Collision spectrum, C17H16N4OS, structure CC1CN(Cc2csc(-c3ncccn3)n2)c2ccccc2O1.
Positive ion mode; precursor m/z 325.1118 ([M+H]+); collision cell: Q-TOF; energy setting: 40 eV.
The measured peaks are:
70.9950; 19
106.0404; 10
120.0448; 10 <C7H6NO+>
134.0601; 2 <C8H8NO+>
149.0841; 15
162.0918; 2 <C10H12NO+>
176.0285; 100 <C8H6N3S+>
178.0310; 8
Ion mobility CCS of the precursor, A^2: 172.0
